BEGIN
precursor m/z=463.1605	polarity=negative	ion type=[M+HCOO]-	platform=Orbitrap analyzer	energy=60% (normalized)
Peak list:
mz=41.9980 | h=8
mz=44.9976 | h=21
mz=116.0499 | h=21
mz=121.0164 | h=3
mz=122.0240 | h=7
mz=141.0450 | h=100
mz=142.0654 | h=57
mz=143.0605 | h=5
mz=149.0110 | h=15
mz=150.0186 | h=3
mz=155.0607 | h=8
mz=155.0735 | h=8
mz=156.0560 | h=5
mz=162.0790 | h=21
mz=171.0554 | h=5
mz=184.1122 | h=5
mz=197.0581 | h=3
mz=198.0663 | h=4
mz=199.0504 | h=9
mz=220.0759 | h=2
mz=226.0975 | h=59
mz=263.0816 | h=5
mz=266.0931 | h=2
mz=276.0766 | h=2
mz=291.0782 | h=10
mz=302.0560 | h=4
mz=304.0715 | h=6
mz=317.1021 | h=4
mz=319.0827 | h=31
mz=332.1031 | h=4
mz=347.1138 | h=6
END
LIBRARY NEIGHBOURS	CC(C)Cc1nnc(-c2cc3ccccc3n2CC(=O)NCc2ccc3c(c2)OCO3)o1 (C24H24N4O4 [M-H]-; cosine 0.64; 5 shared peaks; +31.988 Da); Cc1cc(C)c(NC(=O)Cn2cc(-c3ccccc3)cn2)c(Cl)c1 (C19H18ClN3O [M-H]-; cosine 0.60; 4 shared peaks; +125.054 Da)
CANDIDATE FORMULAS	C17H27ClN4O6 (+0.9 ppm), C16H22ClF3N8 (+3.6 ppm), C23H22N4O4 (-4.3 ppm), C20H25F3O6 (+4.7 ppm); 80 CHNOPSFCl formulas within 5 ppm
FORMULA	C23H22N4O4
DIAGNOSTIC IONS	41.9980 = cyanate
RDBE	15
SMILES	c12ccccc1cc(-c1nnc(CCC)o1)n2CC(=O)Nc1ccc2c(c1)OCCO2
